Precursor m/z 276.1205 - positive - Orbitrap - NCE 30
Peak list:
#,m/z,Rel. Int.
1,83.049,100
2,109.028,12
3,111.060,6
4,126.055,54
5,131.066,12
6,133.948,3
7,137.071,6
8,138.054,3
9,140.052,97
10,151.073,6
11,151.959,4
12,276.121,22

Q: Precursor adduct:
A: [M+H]+
Q: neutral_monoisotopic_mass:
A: 275.1133
Q: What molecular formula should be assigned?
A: C13H16F3NO2
Q: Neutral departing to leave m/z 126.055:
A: C7H9F3
Q: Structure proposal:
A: Cc1cc(C(=O)NC2CCC(C(F)(F)F)CC2)co1
Q: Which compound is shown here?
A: 5-methyl-N-[4-(trifluoromethyl)cyclohexyl]furan-3-carboxamide
